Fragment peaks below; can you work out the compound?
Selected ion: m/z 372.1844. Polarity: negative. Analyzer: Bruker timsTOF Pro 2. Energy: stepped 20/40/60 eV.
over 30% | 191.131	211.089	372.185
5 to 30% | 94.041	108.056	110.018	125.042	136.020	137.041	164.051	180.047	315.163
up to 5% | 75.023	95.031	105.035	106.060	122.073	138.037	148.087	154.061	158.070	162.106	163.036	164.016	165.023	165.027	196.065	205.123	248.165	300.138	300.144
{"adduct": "[M-H]-", "formula": "C19H24FN5O2", "smiles": "COc1ccc(CNC(=O)N(C)C2CCCN(c3cccnn3)C2)cc1F", "name": "3-[(3-fluoro-4-methoxyphenyl)methyl]-1-methyl-1-[1-(pyridazin-3-yl)piperidin-3-yl]urea"}
